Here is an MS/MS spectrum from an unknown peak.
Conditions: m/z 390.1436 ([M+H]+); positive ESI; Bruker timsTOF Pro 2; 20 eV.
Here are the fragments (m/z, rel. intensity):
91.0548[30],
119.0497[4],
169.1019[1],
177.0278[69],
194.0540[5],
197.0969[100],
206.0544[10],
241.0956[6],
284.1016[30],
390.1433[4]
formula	C20H18F3N3O2
smiles	FC(F)(F)Cn1cc(C(=O)NCc2ccccc2OCc2ccccc2)cn1
